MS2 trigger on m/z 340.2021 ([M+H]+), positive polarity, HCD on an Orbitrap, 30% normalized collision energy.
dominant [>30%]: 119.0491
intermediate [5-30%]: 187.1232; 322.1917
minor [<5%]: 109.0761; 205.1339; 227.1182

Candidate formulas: C20H25N3O2 (+0.4 ppm), C14H31Cl2N5 (-2.4 ppm), C10H26FN9OS (-5.0 ppm); 16 CHNOPSFCl formulas within 5 ppm
What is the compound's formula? C20H25N3O2
What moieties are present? amide, aniline nitrogen, benzene ring
Structure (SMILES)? Cc1ccc(C(=O)NCCCCCC(=O)Nc2ccccc2N)cc1
